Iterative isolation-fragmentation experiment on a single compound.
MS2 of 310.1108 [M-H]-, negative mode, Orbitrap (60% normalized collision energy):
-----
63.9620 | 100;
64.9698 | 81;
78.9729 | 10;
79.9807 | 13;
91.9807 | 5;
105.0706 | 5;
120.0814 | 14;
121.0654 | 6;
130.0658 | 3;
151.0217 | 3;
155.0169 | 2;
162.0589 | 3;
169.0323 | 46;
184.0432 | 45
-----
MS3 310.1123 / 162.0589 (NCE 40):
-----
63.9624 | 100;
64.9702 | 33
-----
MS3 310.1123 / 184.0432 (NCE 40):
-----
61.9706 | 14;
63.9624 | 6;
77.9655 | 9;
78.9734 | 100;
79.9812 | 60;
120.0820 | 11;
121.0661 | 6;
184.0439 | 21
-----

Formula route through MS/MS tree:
C15H20NO4S-, minus C9H8O2 gives C6H12NO2S-
C15H20NO4S-, minus C7H10O2 gives C8H10NO2S-
formula: C15H21NO4S
smiles: Cc1ccc(C)c(S(=O)(=O)N2CCCC2CCC(=O)O)c1
